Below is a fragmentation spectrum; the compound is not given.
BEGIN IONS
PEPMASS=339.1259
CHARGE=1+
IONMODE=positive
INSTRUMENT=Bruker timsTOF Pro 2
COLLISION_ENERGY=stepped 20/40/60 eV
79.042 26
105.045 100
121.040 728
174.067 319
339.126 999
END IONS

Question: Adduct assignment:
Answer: [M+H]+
Question: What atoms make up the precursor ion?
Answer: C18H16FN4O2+
Question: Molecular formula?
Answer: C18H15FN4O2
Question: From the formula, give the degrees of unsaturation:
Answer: 13
Question: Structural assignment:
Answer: CN1C(=O)CC(c2nc(-c3ccncc3)no2)C1c1ccc(F)cc1
Question: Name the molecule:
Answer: 5-(4-fluorophenyl)-1-methyl-4-[3-(pyridin-4-yl)-1,2,4-oxadiazol-5-yl]pyrrolidin-2-one
